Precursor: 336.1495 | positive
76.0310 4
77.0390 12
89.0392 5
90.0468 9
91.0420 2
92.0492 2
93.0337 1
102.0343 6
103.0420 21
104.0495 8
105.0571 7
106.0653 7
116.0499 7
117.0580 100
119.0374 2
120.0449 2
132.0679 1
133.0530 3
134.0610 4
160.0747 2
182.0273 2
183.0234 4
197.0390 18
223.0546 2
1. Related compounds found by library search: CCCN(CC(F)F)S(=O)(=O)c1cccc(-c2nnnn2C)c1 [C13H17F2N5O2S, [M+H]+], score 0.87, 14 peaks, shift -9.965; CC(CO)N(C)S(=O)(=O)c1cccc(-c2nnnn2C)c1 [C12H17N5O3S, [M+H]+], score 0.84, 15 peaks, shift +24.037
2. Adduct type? [M+H]+
3. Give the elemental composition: C15H21N5O2S
4. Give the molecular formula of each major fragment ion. 77.0390 C6H5+, 76.0310 C6H4+
5. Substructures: sulfonamide; benzene ring
6. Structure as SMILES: CC(C)N(C1CCC1)S(=O)(=O)c1cccc(-c2nnnn2C)c1
7. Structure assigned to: N-cyclobutyl-3-(1-methyl-1H-1,2,3,4-tetrazol-5-yl)-N-(propan-2-yl)benzene-1-sulfonamide
8. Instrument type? Bruker timsTOF Pro 2
9. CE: 60 eV
10. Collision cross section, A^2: 183.3
